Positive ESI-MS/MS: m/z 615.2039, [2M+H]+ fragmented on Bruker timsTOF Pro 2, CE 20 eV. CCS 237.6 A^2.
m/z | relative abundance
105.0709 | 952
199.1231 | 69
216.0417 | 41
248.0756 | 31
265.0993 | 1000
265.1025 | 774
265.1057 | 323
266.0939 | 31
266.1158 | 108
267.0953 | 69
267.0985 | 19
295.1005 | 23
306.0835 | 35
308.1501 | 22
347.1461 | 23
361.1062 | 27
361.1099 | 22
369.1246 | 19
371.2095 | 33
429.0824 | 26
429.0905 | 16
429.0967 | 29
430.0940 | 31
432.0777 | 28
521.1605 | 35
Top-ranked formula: C14H17N3O3S. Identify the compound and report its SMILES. Cc1ccc(CNS(=O)(=O)c2cc(C(N)=O)n(C)c2)cc1.
